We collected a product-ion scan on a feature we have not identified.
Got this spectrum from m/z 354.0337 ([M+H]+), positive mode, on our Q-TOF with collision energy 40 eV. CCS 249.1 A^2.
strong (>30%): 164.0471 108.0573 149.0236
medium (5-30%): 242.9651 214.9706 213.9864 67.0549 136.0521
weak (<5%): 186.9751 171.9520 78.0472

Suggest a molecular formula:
C15H16BrNO4
What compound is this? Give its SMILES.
C1(C(=O)NC(C(=O)O)c2ccc(OC)c(Br)c2)CC=CC1
